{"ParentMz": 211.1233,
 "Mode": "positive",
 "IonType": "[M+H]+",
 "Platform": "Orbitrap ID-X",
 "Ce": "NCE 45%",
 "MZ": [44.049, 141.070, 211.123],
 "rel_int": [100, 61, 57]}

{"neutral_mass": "210.1157", "formula": "C14H14N2", "fragments": "141.070 C11H9+; 44.049 C2H6N+", "rdbe": "9", "class": "Benzenoids / Naphthalenes", "smiles": "c1ccc2c(CC3=NCCN3)cccc2c1", "name": "naphazoline"}
